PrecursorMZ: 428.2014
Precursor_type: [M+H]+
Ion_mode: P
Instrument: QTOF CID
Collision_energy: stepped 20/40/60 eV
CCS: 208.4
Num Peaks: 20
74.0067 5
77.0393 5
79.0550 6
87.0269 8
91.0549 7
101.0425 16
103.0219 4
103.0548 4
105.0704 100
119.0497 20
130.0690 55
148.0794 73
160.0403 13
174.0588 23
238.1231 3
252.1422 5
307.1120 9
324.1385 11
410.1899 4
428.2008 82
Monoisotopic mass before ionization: 427.1930. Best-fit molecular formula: C23H29N3O3S. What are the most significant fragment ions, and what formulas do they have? 174.0588 C7H12NO2S+, 160.0403 C9H6NO2+, 148.0794 C6H14NOS+, 130.0690 C6H12NS+, 119.0497 C8H7O+, 105.0704 C8H9+, 101.0425 C5H9S+, 87.0269 C4H7S+. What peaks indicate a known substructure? 91.0549 = benzyl/tropylium; 77.0393 = phenyl. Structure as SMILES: C(NC(=O)N1CCS(=O)CC(C)C1)c1cccc(C(=O)NCc2ccc(C)cc2)c1.
